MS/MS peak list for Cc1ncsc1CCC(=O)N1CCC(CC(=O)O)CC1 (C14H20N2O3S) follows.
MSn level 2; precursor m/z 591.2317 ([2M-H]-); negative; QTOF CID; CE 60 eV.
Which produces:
m/z  intensità
98.007  0.13
126.038  0.27
142.087  1.00
169.044  0.04
223.091  0.05
224.112  0.05
251.123  0.15
